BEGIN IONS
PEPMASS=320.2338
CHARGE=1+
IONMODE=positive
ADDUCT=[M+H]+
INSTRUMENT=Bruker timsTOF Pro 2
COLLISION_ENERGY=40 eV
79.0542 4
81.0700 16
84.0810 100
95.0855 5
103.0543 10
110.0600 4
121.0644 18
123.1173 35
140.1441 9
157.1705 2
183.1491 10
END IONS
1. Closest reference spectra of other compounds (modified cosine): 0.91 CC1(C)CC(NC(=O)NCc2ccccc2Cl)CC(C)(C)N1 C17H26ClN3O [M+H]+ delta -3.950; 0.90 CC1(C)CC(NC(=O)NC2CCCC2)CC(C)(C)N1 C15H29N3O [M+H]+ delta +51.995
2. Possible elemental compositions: C18H29N3O2 (+1.7 ppm), C16H34NO3P (-3.5 ppm), C16H28F3N3 (+9.4 ppm); 10 CHNOPSFCl formulas within 10 ppm
3. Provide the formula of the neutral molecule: C18H29N3O2
4. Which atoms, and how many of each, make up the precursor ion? C18H30N3O2+
5. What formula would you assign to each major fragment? 183.1491 C10H19N2O+, 140.1441 C9H18N+, 123.1173 C9H15+, 121.0644 C8H9O+, 103.0543 C8H7+, 95.0855 C7H11+, 84.0810 C5H10N+, 81.0700 C6H9+
6. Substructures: alcohol, secondary amine, urea, benzene ring, piperidine
7. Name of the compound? 1-(2-hydroxy-1-phenylethyl)-3-(2,2,6,6-tetramethylpiperidin-4-yl)urea
8. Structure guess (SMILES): CC1(C)CC(NC(=O)NC(CO)c2ccccc2)CC(C)(C)N1
